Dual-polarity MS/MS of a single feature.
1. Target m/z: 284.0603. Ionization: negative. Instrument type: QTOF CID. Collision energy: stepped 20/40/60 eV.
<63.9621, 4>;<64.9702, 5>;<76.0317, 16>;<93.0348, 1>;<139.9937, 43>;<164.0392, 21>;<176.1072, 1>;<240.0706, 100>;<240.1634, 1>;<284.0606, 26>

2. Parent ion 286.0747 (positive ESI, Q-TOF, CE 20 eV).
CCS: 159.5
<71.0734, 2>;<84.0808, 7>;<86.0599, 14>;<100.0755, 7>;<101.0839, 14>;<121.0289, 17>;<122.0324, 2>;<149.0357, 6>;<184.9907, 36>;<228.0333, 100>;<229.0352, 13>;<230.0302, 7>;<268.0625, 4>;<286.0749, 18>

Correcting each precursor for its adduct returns 285.0676 from 284.0603 as [M-H]-, 285.0674 from 286.0747 as [M+H]+.
1. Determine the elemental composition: C12H15NO5S
2. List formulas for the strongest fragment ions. from the [M+H]+ precursor, 228.0333 C9H10NO4S+, 184.9907 C7H5O4S+, 121.0289 C7H5O2+, 101.0839 C5H11NO+, 86.0599 C4H8NO+
3. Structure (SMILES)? CC1COCCN1S(=O)(=O)c1ccc(C(=O)O)cc1
